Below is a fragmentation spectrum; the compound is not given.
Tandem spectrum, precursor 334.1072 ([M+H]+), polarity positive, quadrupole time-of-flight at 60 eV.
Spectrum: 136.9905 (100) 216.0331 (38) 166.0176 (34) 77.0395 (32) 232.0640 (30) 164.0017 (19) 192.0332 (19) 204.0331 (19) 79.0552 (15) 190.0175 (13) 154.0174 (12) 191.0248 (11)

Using [M+H]+, the arithmetic 334.1072 - 1.0073 gives 333.0999 Da for M.
Accurate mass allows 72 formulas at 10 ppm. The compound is C15H16ClN5O2 (+2.0 ppm, 10 rings plus double bonds).
Interpreting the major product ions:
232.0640 C12H11ClN3+, loss of C3H6N2O2
216.0331 C11H7ClN3+, loss of C4H10N2O2
204.0331 C10H7ClN3+, loss of C5H10N2O2
192.0332 C9H7ClN3+, loss of C6H10N2O2
166.0176 C7H5ClN3+, loss of C8H12N2O2
164.0017 C7H3ClN3+, loss of C8H14N2O2
136.9905 C6H2ClN2+, loss of C9H15N3O2
For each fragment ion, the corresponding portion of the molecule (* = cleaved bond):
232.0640 *CC1(*)CCCN(c2ccc(Cl)c(C#N)n2)C1
216.0331 *C1(*)CCCN(c2ccc(Cl)c(C#N)n2)C1
204.0331 *CCCN(C*)c1ccc(Cl)c(C#N)n1
136.9905 *c1ccc(Cl)c(C#N)n1
Solution: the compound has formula C15H16ClN5O2 and SMILES Cc1noc(CC2(O)CCCN(c3ccc(Cl)c(C#N)n3)C2)n1.
